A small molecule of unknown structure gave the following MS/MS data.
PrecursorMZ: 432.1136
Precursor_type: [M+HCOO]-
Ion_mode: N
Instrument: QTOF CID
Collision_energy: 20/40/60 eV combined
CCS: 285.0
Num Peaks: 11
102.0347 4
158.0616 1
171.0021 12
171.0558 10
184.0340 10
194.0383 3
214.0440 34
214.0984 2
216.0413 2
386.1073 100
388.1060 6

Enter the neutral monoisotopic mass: 387.1150. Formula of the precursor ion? C21H20ClFN3O4-. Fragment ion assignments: 386.1073 C20H18ClFN3O2-, 214.0440 C10H10ClFNO-, 184.0340 C9H8ClFN-, 171.0558 C10H7N2O-, 171.0021 C8H5ClFO-, 102.0347 C7H4N-. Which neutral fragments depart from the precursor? CH2O2 (formic acid from the adduct) to 386.1073. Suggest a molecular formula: C20H19ClFN3O2. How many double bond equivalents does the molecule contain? 12. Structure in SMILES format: CC(NC(=O)N1CCOC(c2ccc(F)c(Cl)c2)C1)c1cccc(C#N)c1.
